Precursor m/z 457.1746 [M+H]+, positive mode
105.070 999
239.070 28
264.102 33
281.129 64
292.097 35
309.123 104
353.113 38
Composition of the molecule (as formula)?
C27H24N2O5
Product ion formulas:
353.113 C19H17N2O5+, 309.123 C18H17N2O3+, 292.097 C18H14NO3+, 281.129 C17H17N2O2+, 105.070 C8H9+
So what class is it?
Benzenoids > Benzene and substituted derivatives > Biphenyls and derivatives
Annotation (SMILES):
Cc1noc(-c2ccc(-c3ccc(CC(=O)O)cc3)cc2)c1NC(=O)OC(C)c1ccccc1
Instrument:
Orbitrap ID-X
Energy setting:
20% (normalized)
